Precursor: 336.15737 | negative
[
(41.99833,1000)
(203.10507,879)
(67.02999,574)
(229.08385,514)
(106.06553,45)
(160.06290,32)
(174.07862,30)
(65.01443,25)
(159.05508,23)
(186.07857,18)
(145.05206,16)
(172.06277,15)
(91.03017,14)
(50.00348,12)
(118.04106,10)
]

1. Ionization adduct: [M-H]-
2. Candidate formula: C17H19N7O
3. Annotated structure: Cc1ccc(NC(=O)NCCNc2ccc(-n3cccn3)nn2)cc1
4. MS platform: Orbitrap ID-X, MSn scans merged into one pseudo-MS2
5. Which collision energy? NCE 15/20/40/60 merged
